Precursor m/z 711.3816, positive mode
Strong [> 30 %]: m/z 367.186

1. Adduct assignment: [2M+Na]+
2. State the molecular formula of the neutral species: C17H24N6O2
3. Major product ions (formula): 367.186 C17H24N6NaO2+
4. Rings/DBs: 9
5. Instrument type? Bruker timsTOF Pro 2
6. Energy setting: 20/40/60 eV combined
7. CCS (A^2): 271.1
